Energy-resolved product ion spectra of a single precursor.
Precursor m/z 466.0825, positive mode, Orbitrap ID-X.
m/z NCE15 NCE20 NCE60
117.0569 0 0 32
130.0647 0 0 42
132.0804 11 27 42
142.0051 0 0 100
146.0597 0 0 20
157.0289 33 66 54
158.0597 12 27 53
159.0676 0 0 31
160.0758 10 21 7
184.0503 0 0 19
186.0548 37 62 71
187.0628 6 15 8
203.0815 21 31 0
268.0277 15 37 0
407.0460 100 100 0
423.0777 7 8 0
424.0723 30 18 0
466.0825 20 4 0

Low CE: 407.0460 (C18H16ClN2O5S+) most intense. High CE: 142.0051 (C6H5ClNO+) most intense.
Adduct	[M+H]+
Formula	C20H20ClN3O6S
Smiles	COc1ccc(Cl)cc1NS(=O)(=O)c1cc(-c2c(C)noc2NC(C)=O)ccc1OC
Name	N-(4-{3-[(5-CHLORO-2-METHOXYPHENYL)SULFAMOYL]-4-METHOXYPHENYL}-3-METHYL-1,2-OXAZOL-5-YL)ACETAMIDE
